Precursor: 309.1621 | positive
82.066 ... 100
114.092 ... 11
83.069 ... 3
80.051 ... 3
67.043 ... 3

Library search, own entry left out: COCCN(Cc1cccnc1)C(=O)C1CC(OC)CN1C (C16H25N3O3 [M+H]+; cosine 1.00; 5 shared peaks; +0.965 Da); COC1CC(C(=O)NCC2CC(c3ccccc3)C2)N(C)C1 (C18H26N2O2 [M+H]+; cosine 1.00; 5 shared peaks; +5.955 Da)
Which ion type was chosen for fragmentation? [M+H]+
Monoisotopic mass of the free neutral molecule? 308.1536
Q: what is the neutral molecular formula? C16H21FN2O3
Best-matching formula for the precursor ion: C16H22FN2O3+
What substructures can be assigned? amide, methoxy, tertiary amine, benzene ring, pyrrolidine, aryl fluoride
Structure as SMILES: c1ccc2c(c1F)CN(C(=O)C1CC(OC)CN1C)CCO2
Instrument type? Bruker timsTOF Pro 2
Collision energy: 60 eV
CCS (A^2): 165.5
